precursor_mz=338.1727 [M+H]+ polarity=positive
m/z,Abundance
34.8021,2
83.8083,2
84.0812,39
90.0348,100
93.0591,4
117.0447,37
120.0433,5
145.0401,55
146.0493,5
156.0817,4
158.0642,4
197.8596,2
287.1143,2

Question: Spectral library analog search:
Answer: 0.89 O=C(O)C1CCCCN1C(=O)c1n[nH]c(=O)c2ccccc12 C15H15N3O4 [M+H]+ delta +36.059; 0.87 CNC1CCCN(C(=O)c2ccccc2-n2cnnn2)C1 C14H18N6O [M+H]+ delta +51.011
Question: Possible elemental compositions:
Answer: C14H28NO6P (0.0 ppm), C11H24ClF4N5 (-0.6 ppm), C17H19N7O (+0.9 ppm), C16H23N3O5 (+4.9 ppm); 38 CHNOPSFCl formulas within 10 ppm
Question: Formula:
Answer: C17H19N7O
Question: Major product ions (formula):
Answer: 145.0401 C8H5N2O+, 90.0348 C6H4N+, 84.0812 C5H10N+
Question: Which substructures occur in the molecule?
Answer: amide; benzene ring; piperidine; imidazole
Question: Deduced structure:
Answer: Cc1nccn1C1CCCN(C(=O)c2ccccc2-n2cnnn2)C1
Question: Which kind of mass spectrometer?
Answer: Bruker timsTOF Pro 2
Question: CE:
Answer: 60 eV
Question: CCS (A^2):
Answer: 272.8
